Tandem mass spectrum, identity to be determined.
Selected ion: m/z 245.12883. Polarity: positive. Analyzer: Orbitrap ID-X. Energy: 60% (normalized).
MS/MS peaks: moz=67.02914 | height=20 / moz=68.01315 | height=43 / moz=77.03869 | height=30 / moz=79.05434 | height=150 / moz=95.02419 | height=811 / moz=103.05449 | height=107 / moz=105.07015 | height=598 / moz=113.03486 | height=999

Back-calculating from [M+H]+, 245.12883 - 1.0073 yields a neutral mass of 244.1216 Da.
6 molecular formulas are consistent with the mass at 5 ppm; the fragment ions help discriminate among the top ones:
C6H18ClFN6O +0.4 ppm, 22%
C7H16N8S -1.3 ppm, 7%
C14H16N2O2 +1.5 ppm, 100%
C11H17FN2O3 -3.1 ppm, 96%
Result: C14H16N2O2 explains the most MS/MS signal at +1.5 ppm, RDBE 8.
Major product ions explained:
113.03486 C4H5N2O2+, loss of C10H12
105.07015 C8H9+, loss of C6H8N2O2
103.05449 C8H7+, loss of C6H10N2O2
95.02419 C4H3N2O+, loss of C10H14O
79.05434 C6H7+, loss of C8H10N2O2
Compound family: Organoheterocyclic compounds > Azoles > Imidazoles
Best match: Etomidate (C14H16N2O2), SMILES CCOC(=O)c1cncn1C(C)c1ccccc1
